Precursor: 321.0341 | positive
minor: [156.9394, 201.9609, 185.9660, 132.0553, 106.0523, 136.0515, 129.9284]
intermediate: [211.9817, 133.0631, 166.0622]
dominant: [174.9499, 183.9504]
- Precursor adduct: [M+H]+
- Give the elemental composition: C13H13BrN4O
- Canonical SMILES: Cc1cc(OC2CN(c3ncc(Br)cn3)C2)ccn1
- Instrument: Orbitrap ID-X
- Energy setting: 60% (normalized)
